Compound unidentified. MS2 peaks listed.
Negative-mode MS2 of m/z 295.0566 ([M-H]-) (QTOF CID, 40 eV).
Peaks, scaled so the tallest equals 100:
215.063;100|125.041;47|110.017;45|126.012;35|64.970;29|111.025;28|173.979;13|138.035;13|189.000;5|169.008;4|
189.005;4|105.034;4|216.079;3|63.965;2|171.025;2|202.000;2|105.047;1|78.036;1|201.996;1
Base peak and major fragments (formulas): 125.041 C7H6FO-, 110.017 C6H3FO-, 64.970 HO2S-. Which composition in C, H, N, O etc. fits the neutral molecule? C13H13FN2O3S. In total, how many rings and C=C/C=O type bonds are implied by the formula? 8. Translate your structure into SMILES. COc1cc(S(=O)(=O)NCc2cccnc2)ccc1F.
